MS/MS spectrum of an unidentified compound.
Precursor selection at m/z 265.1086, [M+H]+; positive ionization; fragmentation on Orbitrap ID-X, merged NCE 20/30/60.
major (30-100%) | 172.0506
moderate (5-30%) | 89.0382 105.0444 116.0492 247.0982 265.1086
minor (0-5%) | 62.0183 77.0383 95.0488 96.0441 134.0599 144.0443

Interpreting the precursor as [M+H]+ gives M = 265.1086 - 1.0073, i.e. 264.1013 Da.
Within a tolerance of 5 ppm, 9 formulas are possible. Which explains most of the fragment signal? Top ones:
C7H14ClFN8 -0.3 ppm, 79%
C15H12N4O +0.8 ppm, 98%
C7H16N6O3S +3.3 ppm, 74%
C12H13FN4O2 -3.5 ppm, 98%
Rather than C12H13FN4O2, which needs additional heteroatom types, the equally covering C15H12N4O is selected (+0.8 ppm, RDBE 12).
Annotated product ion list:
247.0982 C15H11N4+, loss of water (H2O)
172.0506 C9H6N3O+, loss of C6H7N
Substructures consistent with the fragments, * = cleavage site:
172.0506 *C(=O)c1cn[nH]c1-c1ccccn1
Identified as O=C(Nc1ccccc1)c1cn[nH]c1-c1ccccn1 (molecular formula C15H12N4O).
